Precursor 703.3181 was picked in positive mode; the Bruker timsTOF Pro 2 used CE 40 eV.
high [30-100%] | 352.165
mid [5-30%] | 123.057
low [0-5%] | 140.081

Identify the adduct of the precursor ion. [2M+H]+. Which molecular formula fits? C18H20F3N3O. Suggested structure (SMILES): Cc1[nH]nc(C(=O)NC2CCCC2c2ccc(C(F)(F)F)cc2)c1C. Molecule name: 4,5-dimethyl-N-{2-[4-(trifluoromethyl)phenyl]cyclopentyl}-1H-pyrazole-3-carboxamide.
